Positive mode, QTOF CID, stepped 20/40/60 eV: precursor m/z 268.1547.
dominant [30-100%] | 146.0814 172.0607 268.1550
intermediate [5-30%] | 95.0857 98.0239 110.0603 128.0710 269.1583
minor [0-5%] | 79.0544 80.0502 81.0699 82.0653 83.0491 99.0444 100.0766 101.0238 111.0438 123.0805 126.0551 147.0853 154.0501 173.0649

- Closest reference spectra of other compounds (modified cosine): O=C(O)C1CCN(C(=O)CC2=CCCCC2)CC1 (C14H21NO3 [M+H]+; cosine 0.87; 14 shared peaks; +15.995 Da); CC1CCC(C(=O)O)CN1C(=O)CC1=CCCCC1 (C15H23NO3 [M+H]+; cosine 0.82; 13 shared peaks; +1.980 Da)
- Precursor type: [M+H]+
- Candidate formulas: C14H21NO4 (+1.4 ppm), C12H23F2NOS (+2.2 ppm), C11H22FNO5 (-2.9 ppm), C15H22FNS (+6.5 ppm); 11 CHNOPSFCl formulas within 10 ppm
- what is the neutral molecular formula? C14H21NO4
- Which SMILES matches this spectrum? O=C(CC1=CCCCC1)N1CCC(O)(C(=O)O)CC1
